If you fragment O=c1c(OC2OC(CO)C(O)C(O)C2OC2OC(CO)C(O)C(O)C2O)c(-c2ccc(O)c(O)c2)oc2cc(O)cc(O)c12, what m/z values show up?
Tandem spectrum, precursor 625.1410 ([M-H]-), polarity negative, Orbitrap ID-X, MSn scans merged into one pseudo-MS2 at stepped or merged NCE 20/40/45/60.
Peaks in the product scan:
│ peak_mz │ Abundance │ ion │
│ 300.0262 │ 999 │ C15H8O7- │
│ 271.0237 │ 571 │ C14H7O6- │
│ 625.1388 │ 270 │ C27H29O17- │
│ 255.0289 │ 227 │ C14H7O5- │
│ 243.0289 │ 119 │  │
│ 227.0342 │ 59 │  │
│ 301.0340 │ 57 │ C15H9O7- │
│ 199.0395 │ 54 │  │
